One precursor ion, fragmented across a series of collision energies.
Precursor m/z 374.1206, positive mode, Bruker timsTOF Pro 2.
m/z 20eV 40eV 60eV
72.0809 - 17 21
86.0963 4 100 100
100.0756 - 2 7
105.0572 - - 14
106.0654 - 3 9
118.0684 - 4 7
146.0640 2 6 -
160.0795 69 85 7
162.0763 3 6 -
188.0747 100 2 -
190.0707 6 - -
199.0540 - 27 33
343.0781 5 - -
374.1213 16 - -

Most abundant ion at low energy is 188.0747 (C8H14NO2S+); at high energy it is 86.0963 (C5H12N+).
1. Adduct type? [M+H]+
2. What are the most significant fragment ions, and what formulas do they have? 199.0540 C8H11N2O2S+, 188.0747 C8H14NO2S+, 160.0795 C7H14NOS+, 105.0572 C7H7N+, 86.0963 C5H12N+, 72.0809 C4H10N+
3. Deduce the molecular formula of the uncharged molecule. C15H23N3O4S2
4. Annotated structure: CCN(CC)C(=O)CSCC(=O)Nc1ccc(S(=O)(=O)NC)cc1
